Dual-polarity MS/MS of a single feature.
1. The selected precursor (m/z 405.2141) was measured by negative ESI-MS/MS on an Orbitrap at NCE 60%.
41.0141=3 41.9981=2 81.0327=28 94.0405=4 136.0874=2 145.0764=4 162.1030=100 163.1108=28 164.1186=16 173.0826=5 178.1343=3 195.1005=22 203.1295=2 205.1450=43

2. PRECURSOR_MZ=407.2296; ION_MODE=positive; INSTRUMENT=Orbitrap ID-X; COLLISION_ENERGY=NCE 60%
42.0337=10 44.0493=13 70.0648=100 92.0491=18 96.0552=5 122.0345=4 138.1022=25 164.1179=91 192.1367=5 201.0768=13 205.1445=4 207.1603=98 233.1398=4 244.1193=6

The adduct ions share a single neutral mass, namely 406.2214 from 405.2141 as [M-H]-, 406.2223 from 407.2296 as [M+H]+.
Formula: C21H26N8O
Fragments: from the [M-H]- precursor, 205.1450 C11H17N4-, 164.1186 C9H14N3-, 163.1108 C9H13N3-, 162.1030 C9H12N3-, 81.0327 C3H3N3-
Smiles: CC1c2nnc(C3CCCC3)n2CCN1C(=O)Nc1ccn(Cc2ccncc2)n1
